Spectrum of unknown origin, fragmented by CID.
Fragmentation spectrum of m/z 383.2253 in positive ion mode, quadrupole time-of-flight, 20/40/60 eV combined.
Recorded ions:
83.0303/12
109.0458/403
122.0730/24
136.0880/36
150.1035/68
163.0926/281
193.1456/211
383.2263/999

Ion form [M+H]+; neutral M computed as 383.2253 - 1.0073 = 382.2180.
Of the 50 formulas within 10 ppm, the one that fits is C22H27FN4O (+3.0 ppm, RDBE 11).
Candidate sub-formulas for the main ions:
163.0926 C11H12F+, loss of C11H16N4O
109.0458 C7H6F+, loss of C15H22N4O; fluorobenzyl
Assigned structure c1(N2CCCN(C(=O)C3(c4cccc(F)c4)CCCC3)CC2)ccc(C)nn1; molecular formula C22H27FN4O.
